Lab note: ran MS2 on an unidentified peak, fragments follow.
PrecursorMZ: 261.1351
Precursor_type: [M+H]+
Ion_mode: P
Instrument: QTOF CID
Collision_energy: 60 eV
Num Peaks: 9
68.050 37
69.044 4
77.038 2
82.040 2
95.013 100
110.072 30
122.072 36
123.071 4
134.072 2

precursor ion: C13H17N4O2+
fragments: 122.072 C6H8N3+; 110.072 C5H8N3+; 95.013 C5H3O2+; 68.050 C4H6N+
formula: C13H16N4O2
rdbe: 8
groups: amide, furan
smiles: Cn1c(CNC(=O)c2ccco2)nnc1C1CCC1
